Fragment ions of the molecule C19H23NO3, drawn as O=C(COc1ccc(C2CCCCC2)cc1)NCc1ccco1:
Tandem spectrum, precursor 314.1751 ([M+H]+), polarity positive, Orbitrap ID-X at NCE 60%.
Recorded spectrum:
m/z, Intensität, Zuordnung
42.0336, 2, C2H4N+
44.0493, 4, C2H6N+
53.0383, 14, C4H5+
55.0539, 3, C4H7+
81.0331, 100, C5H5O+
91.0538, 4, C7H7+
107.0488, 14, C7H7O+
108.0439, 2, C6H6NO+
118.0648, 3, C8H8N+
146.0598, 3, C9H8NO+
146.0960, 6, C10H12N+
164.0704, 7, C9H10NO2+
